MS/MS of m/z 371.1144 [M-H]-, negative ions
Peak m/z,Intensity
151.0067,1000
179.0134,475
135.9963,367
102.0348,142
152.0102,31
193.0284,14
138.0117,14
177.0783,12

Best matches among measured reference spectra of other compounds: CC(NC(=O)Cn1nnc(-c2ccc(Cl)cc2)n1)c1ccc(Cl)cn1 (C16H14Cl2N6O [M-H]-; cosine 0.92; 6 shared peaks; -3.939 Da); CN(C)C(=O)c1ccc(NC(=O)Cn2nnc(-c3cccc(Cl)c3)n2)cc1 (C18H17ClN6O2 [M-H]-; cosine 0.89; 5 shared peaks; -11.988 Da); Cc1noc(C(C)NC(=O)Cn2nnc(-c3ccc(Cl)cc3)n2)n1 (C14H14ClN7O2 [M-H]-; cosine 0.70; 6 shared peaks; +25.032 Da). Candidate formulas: C16H17ClN8O (+0.8 ppm), C16H24F4OS2 (+3.2 ppm), C9H21F5N6S2 (+7.4 ppm); 119 CHNOPSFCl formulas within 10 ppm. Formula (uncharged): C16H17ClN8O. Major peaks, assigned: 179.0134 C7H4ClN4-. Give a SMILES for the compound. Cc1nc2n(n1)CC(NC(=O)Cn1nnc(-c3ccc(Cl)cc3)n1)CC2. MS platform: Bruker timsTOF Pro 2. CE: 40 eV. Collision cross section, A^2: 193.1.
